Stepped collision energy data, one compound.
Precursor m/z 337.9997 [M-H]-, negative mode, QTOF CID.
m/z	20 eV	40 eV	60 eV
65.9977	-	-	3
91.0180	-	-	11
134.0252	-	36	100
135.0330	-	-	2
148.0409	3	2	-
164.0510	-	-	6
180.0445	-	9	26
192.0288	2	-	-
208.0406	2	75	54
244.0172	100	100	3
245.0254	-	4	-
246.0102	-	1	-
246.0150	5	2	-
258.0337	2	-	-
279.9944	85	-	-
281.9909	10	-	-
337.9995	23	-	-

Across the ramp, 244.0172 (C13H7ClNO2-) is the base peak at the low end and 134.0252 (C7H4NO2-) at the high end.
fragments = 279.9944 C13H8Cl2NO2-, 244.0172 C13H7ClNO2-, 208.0406 C13H6NO2-, 134.0252 C7H4NO2-, 91.0180 C6H3O-
formula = C15H11Cl2NO4
smiles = O=C(O)COc1cccc(NC(=O)c2cccc(Cl)c2Cl)c1
name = 2-[3-(2,3-dichlorobenzamido)phenoxy]acetic acid
